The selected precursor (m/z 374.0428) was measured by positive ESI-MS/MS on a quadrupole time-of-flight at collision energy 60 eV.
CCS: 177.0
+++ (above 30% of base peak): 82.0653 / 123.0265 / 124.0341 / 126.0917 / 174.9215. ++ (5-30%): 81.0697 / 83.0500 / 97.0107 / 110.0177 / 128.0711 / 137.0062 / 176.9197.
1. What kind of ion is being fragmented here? [M+H]+
2. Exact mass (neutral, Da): 373.0347
3. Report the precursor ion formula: C15H21BrNO3S+
4. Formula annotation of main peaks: 174.9215 C5H4BrS+, 126.0917 C7H12NO+, 124.0341 C7H8S+, 123.0265 C7H7S+, 82.0653 C5H8N+
5. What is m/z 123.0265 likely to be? C7H7S+
6. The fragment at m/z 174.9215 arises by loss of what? C10H17NO3
7. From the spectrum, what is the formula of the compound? C15H20BrNO3S
8. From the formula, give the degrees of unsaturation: 6
9. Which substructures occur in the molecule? carboxylic acid, amide, piperidine, thiophene, aryl bromide
10. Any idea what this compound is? 2-{1-[4-(5-bromothiophen-2-yl)butanoyl]piperidin-4-yl}acetic acid
11. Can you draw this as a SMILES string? O=C(O)CC1CCN(C(=O)CCCc2ccc(Br)s2)CC1
